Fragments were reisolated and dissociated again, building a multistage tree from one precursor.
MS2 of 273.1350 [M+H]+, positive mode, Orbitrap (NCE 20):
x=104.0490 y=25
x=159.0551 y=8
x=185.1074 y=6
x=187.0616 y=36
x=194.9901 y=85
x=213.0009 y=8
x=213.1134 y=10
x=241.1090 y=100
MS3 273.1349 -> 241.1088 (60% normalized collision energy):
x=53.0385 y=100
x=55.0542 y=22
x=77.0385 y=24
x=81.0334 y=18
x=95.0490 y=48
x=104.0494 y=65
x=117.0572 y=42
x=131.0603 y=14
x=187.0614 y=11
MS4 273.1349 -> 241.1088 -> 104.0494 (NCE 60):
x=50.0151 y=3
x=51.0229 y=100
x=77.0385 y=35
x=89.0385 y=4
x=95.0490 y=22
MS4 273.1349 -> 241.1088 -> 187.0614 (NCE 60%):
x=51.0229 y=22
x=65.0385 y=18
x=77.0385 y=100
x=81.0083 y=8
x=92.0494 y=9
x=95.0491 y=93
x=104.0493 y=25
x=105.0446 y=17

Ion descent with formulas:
C14H17N4O2+ -(CH4O)-> C13H13N4O+ -(C4H6)-> C9H7N4O+
1. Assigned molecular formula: C14H16N4O2
2. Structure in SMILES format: c1ccc(-n2cc(NC(=O)C(OC)C3CC3)nn2)cc1
